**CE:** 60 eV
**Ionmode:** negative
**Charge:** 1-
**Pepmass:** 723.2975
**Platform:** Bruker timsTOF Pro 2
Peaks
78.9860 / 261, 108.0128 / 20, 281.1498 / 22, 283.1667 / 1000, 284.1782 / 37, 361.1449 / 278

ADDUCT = [2M-H]-
FORMULA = C15H26N2O6S
GROUPS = carboxylic acid, amide, sulfonamide, morpholine
SMILES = C1(CN(CC(=O)O)S(C)(=O)=O)CN(C(=O)C2CCCCC2)CCO1
